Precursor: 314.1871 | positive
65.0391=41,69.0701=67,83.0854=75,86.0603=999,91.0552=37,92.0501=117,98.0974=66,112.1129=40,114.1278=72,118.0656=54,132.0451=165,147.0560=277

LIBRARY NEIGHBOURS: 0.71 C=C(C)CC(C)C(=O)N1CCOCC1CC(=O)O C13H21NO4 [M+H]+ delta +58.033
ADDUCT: [M+H]+
FORMULA: C18H23N3O2
FRAGMENTS: 147.0560 C8H7N2O+, 92.0501 C6H6N+, 86.0603 C4H8NO+
NAME: N-methyl-N-[1-(1-methylcyclopropyl)ethyl]-3-(4-oxo-1,4-dihydrocinnolin-1-yl)propanamide
SMILES: CC(N(C)C(=O)CCn1ncc(=O)c2ccccc21)C1(C)CC1
INSTRUMENT: Bruker timsTOF Pro 2
COLLISION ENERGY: 60 eV
CCS: 176.6
